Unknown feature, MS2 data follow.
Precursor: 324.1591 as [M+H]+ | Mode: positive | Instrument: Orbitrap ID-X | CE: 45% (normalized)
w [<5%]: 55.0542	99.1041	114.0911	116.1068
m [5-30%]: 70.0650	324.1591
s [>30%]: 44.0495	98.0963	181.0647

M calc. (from [M+H]+): 324.1591 - 1.0073 = 323.1518 Da
Candidates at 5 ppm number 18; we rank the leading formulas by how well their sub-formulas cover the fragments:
C10H19F2N7O3 +0.2 ppm, 100%
C20H21NO3 -1.0 ppm, 100%
C11H23FN5O3P -1.3 ppm, 100%
C12H23ClFN5O2 -1.9 ppm, 100%
C12H25N3O5S +1.0 ppm, 83%
Rather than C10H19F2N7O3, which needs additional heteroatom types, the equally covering C20H21NO3 is selected (-1.0 ppm, RDBE 11).
So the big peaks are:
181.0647 C13H9O+, loss of C7H13NO2
116.1068 C6H14NO+, loss of C14H8O2
98.0963 C6H12N+, loss of C14H10O3
70.0650 C4H8N+, loss of C16H14O3
44.0495 C2H6N+, loss of C18H16O3
Interpreted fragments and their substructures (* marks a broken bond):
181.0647 *C1c2ccccc2Oc2ccccc21
116.1068 *OC1CCN(C)CC1
98.0963 *C1CCN(C)CC1
In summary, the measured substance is CN1CCC(OC(=O)C2c3ccccc3Oc3ccccc32)CC1, of composition C20H21NO3.
